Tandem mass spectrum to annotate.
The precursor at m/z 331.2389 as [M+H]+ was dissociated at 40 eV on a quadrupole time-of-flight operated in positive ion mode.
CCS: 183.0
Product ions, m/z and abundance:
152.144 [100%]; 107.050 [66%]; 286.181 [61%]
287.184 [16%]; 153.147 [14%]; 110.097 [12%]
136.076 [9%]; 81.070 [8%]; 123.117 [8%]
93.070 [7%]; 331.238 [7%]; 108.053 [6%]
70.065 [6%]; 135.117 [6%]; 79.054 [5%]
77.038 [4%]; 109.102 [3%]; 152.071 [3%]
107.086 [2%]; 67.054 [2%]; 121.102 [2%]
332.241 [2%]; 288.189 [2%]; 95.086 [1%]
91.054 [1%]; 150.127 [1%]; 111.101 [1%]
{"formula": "C20H30N2O2", "groups": "amide; phenol; tertiary amine; benzene ring; piperidine", "smiles": "CN(C)C1CCC2(CC1)CCN(C(=O)Cc1ccc(O)cc1)CC2"}
